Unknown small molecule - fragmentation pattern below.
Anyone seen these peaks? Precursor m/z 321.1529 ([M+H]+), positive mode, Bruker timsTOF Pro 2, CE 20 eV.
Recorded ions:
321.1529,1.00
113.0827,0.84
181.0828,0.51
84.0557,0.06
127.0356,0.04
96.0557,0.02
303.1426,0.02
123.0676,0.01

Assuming [M+H]+, subtracting the adduct gives 321.1529 - 1.0073 = 320.1456 Da for the neutral.
A 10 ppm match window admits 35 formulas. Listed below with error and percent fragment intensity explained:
C11H16N10O2 -0.5 ppm, 100%
C16H18F2N4O +2.4 ppm, 100%
C10H20N6O6 +3.7 ppm, 100%
Both C16H18F2N4O and C11H16N10O2 annotate the same product ions, yet the formula is C16H18F2N4O (+2.4 ppm, RDBE 9).
Working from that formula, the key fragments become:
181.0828 C11H11F2+, loss of C5H8N4O
127.0356 C7H5F2+, loss of C9H14N4O
113.0827 C4H9N4+, loss of C12H10F2O
84.0557 C3H6N3+, loss of C13H13F2NO
Parts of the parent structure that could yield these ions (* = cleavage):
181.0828 *C1(c2ccc(F)cc2F)CCCC1
113.0827 *NCc1nncn1C
84.0557 *c1nncn1C
Correct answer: Cn1cnnc1CNC(=O)C1(c2ccc(F)cc2F)CCCC1 with formula C16H18F2N4O
